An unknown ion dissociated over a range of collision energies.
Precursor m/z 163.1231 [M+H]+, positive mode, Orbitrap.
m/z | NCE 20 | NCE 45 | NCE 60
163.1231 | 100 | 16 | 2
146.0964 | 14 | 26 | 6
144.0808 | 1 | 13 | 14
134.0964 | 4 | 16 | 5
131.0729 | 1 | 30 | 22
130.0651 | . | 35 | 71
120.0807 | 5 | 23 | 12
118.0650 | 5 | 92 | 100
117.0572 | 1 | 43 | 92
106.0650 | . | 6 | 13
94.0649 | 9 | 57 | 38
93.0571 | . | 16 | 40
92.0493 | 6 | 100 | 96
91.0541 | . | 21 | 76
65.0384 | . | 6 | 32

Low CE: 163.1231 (C10H15N2+) most intense. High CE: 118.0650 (C8H8N+) most intense.
{"fragments": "146.0964 C10H12N+; 134.0964 C9H12N+; 131.0729 C9H9N+; 130.0651 C9H8N+; 120.0807 C8H10N+; 118.0650 C8H8N+; 117.0572 C8H7N+; 106.0650 C7H8N+", "formula": "C10H14N2", "class": "Alkaloids and derivatives", "name": "3-(piperidin-2-yl)pyridine", "smiles": "C1CCCC(c2cccnc2)N1", "main_family": "Solanaceae"}
